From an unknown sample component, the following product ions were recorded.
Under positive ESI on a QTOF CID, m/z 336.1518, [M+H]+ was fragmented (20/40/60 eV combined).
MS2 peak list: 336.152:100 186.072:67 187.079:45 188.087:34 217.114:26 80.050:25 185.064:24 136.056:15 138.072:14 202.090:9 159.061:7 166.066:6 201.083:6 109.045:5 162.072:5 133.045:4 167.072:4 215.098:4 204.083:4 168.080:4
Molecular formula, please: C20H18FN3O
Compound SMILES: CN(C(=O)Nc1ccccc1)C(c1ccc(F)cc1)c1cccnc1
Name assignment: 3-[(4-fluorophenyl)(pyridin-3-yl)methyl]-3-methyl-1-phenylurea
